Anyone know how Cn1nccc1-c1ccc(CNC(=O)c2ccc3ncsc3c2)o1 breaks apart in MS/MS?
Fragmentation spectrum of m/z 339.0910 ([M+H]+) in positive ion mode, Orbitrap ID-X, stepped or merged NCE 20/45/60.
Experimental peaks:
<moz>79.0540 106.0650 133.0758 147.0551 149.0709 161.0709 162.0007 339.0912</moz>
<I>4 5 6 7 5 100 27 75</I>
